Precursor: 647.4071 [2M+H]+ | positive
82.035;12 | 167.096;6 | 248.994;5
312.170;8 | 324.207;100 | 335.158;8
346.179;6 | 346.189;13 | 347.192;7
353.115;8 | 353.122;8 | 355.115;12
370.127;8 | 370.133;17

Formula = C20H25N3O
Fragments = 324.207 C20H26N3O+
Rdbe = 10
Instrument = Bruker timsTOF Pro 2
Collision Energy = stepped 20/40/60 eV
Ccs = 256.5
